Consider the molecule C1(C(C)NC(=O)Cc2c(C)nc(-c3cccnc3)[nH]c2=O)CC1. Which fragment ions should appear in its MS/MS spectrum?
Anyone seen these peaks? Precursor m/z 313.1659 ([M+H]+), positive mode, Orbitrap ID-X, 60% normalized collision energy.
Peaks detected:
m/z 200.082 i 100 annotation C11H10N3O+;
m/z 158.084 i 86;
m/z 96.044 i 32 annotation C5H6NO+;
m/z 185.059 i 23;
m/z 55.018 i 16 annotation C3H3O+;
m/z 157.076 i 14;
m/z 159.055 i 8;
m/z 42.034 i 7 annotation C2H4N+;
m/z 105.045 i 6 annotation C6H5N2+;
m/z 172.087 i 4 annotation C10H10N3+;
m/z 69.070 i 4 annotation C5H9+;
m/z 228.077 i 4 annotation C12H10N3O2+;
m/z 41.039 i 2 annotation C3H5+
